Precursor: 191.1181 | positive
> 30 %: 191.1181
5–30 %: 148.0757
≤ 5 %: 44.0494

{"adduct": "[M+H]+", "neutral_mass": "190.1106", "candidate_formulas": "C11H14N2O (+1.1 ppm), C8H15FN2O2 (-4.9 ppm)", "formula": "C11H14N2O", "class": "Cytisine and derivatives", "groups": "secondary amine; pyridine; piperidine", "smiles": "O=c1cccc2n1CC1CNCC2C1", "name": "Cytisine", "main_family": "Fabaceae", "instrument": "Orbitrap ID-X", "collision_energy": "NCE 20"}
